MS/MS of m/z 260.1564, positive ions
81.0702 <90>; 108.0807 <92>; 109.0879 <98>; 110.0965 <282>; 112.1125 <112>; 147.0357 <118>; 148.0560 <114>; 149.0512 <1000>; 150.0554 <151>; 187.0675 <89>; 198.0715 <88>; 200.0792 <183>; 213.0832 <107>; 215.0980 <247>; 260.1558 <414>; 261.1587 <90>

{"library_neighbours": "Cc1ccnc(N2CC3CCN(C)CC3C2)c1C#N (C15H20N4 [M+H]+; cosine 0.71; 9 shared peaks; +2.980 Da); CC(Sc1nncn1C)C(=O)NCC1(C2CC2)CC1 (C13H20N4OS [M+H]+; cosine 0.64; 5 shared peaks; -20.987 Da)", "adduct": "[M+H]+", "formula": "C15H18FN3", "fragments": "215.0980 C13H12FN2+, 149.0512 C8H6FN2+, 110.0965 C7H12N+", "smiles": "CN1CCC2CN(c3cccc(F)c3C#N)CC2C1", "instrument": "Bruker timsTOF Pro 2", "collision_energy": "40 eV", "ccs": "158.3"}
